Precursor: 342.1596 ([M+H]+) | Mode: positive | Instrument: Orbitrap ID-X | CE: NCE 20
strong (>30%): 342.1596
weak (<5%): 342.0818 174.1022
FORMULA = C22H19N3O
FRAGMENTS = 174.1022 C10H12N3+
GROUPS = amide, benzene ring
NAME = N-(2,3-dimethyl-6-quinoxalinyl)-2-(1-naphthyl)acetamide
SMILES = Cc1nc2ccc(NC(=O)Cc3cccc4ccccc34)cc2nc1C
